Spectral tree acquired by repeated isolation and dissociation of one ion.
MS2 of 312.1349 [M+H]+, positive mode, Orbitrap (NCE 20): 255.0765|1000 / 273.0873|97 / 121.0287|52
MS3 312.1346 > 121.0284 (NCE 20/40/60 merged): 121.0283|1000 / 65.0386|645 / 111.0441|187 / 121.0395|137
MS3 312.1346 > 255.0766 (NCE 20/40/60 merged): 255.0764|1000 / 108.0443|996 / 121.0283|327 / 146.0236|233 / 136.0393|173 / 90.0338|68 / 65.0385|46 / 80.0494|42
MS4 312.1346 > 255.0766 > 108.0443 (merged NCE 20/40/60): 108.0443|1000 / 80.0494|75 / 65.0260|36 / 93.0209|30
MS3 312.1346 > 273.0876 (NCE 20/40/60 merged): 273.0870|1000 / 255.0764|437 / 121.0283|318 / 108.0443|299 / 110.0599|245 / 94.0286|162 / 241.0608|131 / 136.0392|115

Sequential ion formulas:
C17H18N3O3+ -(C10H13N3O)-> C7H5O2+
C17H18N3O3+ -(C3H7N)-> C14H11N2O3+ -(C8H5NO2)-> C6H6NO+
C17H18N3O3+ -(H7O2)-> C17H11N3O+
Formula: C17H17N3O3
SMILES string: Cn1c(C(=O)Nc2ccc(C(=O)NC3CC3)cc2)cccc1=O
Identify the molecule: N-[4-(cyclopropylcarbamoyl)phenyl]-1-methyl-6-oxo-1,6-dihydropyridine-2-carboxamide
